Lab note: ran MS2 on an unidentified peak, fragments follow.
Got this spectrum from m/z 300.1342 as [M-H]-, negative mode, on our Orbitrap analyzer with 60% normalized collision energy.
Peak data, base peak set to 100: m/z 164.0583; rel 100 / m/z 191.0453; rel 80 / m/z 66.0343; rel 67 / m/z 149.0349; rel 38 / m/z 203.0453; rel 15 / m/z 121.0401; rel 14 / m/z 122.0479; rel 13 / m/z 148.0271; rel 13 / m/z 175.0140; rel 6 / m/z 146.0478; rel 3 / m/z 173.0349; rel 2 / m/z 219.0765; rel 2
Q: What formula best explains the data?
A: C16H19N3O3
Q: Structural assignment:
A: COc1ccc(NC(C)=O)cc1NC(=O)CCn1cccc1
